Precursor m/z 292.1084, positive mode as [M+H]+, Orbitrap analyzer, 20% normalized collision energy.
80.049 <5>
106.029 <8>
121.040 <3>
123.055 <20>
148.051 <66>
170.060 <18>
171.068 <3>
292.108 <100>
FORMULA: C17H13N3O2
FRAGMENTS: 170.060 C11H8NO+, 148.051 C7H6N3O+, 123.055 C6H7N2O+, 106.029 C6H4NO+, 80.049 C5H6N+
CLASS: Naphthols and derivatives
SMILES: O=C(NN=Cc1c(O)ccc2ccccc12)c1ccncc1
